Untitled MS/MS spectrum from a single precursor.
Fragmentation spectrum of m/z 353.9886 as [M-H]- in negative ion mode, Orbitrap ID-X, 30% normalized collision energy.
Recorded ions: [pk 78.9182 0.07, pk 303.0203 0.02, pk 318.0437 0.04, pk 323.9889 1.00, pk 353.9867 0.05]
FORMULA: C16H10BrN3O2
SMILES: O=Nc1c(-c2c(O)[nH]c3cc(Br)ccc23)[nH]c2ccccc12
